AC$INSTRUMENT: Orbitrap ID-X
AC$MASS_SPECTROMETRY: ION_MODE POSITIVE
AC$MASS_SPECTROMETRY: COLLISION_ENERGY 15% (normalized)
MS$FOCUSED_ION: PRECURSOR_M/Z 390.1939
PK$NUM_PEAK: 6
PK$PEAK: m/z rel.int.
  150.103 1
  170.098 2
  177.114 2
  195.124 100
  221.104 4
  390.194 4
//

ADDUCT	[M+H]+
FORMULA	C19H24FN5O3
SMILES	Cn1ccc(N2CCCC(NC(=O)NC(CO)Cc3ccc(F)cc3)C2=O)n1
